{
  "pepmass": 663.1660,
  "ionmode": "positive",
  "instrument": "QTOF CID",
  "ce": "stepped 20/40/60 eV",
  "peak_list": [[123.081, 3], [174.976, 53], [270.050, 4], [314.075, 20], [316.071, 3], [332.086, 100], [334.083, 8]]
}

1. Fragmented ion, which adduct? [2M+H]+
2. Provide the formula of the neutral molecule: C15H16ClF2NO3
3. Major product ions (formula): 332.086 C15H17ClF2NO3+; 314.075 C15H15ClF2NO2+; 174.976 C7H2ClF2O+
4. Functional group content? carboxylic acid, amide, benzene ring, aryl fluoride, aryl chloride
5. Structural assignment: O=C(O)CC1CCCN(C(=O)c2cc(F)c(F)cc2Cl)CC1
